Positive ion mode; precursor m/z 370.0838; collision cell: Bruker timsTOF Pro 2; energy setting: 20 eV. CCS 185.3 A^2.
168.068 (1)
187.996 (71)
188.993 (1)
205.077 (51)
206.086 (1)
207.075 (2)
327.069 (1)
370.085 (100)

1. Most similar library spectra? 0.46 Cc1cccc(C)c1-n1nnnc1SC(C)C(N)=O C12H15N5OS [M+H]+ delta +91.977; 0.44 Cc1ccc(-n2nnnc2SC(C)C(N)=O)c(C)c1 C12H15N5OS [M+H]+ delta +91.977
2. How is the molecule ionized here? [M+Na]+
3. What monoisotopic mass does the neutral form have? 347.0940
4. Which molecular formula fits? C16H17N3O4S
5. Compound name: 2-hydroxy-N-methyl-3-nitro-N-[(4,5,6,7-tetrahydro-1,3-benzothiazol-2-yl)methyl]benzamide
6. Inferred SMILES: C1CCc2nc(CN(C)C(=O)c3cccc([N+](=O)[O-])c3O)sc2C1
